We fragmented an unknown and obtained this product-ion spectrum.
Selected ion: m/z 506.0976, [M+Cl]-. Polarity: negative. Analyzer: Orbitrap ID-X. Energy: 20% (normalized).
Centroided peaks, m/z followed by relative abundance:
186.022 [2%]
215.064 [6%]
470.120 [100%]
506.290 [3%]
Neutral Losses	ClH (hydrogen chloride) to 470.120
Formula	C23H25N3O4S2
Smiles	COc1ccc(S(=O)(=O)NCCCC(=O)Nc2ccc(Sc3ccc(N)cc3)cc2)cc1
Name	BI-6C9
